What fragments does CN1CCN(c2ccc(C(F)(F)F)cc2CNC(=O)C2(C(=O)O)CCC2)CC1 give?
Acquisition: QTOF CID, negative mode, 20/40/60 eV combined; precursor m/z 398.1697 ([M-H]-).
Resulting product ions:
398.1711 19
354.1804 100
254.0802 61
243.1120 13
234.0739 94
226.0495 89
214.0676 18
206.0425 21
180.0632 8
174.0534 22
145.0270 39
98.0615 13
CCS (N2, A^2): 193.2
